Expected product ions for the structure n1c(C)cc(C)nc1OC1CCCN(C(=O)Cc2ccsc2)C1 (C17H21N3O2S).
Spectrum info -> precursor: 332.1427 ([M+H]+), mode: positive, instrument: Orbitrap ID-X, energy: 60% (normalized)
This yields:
84.080/1.00 (C5H10N+),97.010/0.18 (C5H5S+),208.079/0.10 (C11H14NOS+),56.049/0.06 (C3H6N+),125.071/0.06 (C6H9N2O+)
